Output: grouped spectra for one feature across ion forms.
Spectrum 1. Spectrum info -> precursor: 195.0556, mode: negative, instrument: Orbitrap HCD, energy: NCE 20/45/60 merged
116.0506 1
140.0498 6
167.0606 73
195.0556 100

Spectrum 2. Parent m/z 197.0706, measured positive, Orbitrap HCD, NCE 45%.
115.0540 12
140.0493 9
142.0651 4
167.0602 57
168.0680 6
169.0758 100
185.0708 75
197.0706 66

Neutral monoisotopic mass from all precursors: 196.0629 from 195.0556 as [M-H]-, 196.0633 from 197.0706 as [M+H]+.
Suggest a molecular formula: C12H8N2O
Top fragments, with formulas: from the [M-H]- precursor, 167.0606 C11H7N2-
Identify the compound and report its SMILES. O=Cc1nccc2c1[nH]c1ccccc12
Q: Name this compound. 9H-pyrido[3,4-b]indole-1-carbaldehyde
